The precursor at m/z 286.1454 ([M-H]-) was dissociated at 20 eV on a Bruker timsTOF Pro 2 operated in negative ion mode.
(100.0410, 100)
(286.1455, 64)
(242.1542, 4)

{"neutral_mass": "287.1521", "candidate_formulas": "C9H23ClFN5O2 (+0.9 ppm), C17H21NO3 (+1.9 ppm), C11H23F2NO5 (-6.1 ppm), C14H25NO3S (-9.9 ppm); 16 CHNOPSFCl formulas within 10 ppm", "formula": "C17H21NO3", "smiles": "N(C(=O)C1CCC(C)(C)c2ccccc21)C1(C(=O)O)CC1", "name": "1-(4,4-dimethyl-1,2,3,4-tetrahydronaphthalene-1-amido)cyclopropane-1-carboxylic acid"}
